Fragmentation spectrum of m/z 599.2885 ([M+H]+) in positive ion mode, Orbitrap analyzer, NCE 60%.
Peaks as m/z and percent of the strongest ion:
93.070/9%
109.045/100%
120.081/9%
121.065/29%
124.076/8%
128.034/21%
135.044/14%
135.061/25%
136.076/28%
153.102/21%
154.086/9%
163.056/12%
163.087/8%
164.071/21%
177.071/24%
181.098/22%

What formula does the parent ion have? C31H40FN4O7+. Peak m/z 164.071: C9H10NO2+. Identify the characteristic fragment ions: 109.045 = fluorobenzyl. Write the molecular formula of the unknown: C31H39FN4O7. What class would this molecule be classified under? Carboxylic acids and derivatives / Carboxylic acid derivatives. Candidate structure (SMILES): CCOC(=O)C=CC(CC1CCNC1=O)NC(=O)C(CC(=O)C(NC(=O)c1cc(C)on1)C(C)C)Cc1ccc(F)cc1. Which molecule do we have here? Rupintrivir.
